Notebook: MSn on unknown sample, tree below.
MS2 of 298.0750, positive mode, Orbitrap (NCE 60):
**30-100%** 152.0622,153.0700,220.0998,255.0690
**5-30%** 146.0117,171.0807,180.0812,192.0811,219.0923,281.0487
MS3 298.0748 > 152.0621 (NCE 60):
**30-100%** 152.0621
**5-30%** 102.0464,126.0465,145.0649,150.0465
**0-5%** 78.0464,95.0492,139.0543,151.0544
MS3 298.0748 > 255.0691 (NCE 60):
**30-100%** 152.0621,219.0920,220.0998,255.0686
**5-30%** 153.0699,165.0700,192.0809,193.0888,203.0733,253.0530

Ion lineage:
C16H13ClN3O+ -(C4H5ClN3O)-> C12H8+
C16H13ClN3O+ -(CHNO)-> C15H12ClN2+
adduct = [M+H]+
formula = C16H12ClN3O
smiles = Nc1nc(=O)n(-c2cccc(-c3ccccc3)c2)cc1Cl
